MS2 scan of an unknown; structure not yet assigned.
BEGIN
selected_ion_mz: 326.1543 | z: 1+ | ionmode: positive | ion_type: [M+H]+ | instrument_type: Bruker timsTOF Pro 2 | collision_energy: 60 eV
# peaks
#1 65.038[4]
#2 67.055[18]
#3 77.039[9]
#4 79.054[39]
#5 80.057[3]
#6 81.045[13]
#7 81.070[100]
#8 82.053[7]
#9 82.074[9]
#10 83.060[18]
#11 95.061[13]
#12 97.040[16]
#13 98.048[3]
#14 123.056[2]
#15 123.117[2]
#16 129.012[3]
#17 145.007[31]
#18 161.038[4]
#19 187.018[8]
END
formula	C15H23N3O3S
smiles	C1CC2CC1C(C(C)NC(=O)CS(=O)(=O)c1nccn1C)C2
